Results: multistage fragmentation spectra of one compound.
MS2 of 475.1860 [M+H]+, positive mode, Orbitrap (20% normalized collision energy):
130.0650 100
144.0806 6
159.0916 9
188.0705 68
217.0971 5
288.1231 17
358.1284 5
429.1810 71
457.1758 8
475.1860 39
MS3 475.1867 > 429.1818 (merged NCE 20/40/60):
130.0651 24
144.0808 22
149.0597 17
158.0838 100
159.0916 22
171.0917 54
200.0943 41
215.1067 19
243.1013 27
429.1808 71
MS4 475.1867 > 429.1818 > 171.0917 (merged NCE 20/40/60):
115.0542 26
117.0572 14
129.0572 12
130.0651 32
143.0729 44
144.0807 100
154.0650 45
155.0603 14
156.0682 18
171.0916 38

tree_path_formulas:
C27H27N2O6+ -(CH2O2)-> C26H25N2O4+ -(C15H14O4)-> C11H11N2+
Formula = C27H26N2O6
Class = Organic acids and derivatives / Carboxylic acids and derivatives
Smiles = Cc1c(OCC(=O)NC(Cc2c[nH]c3ccccc23)C(=O)O)ccc2c3c(c(=O)oc12)CCCC3
Name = EiM07-17243
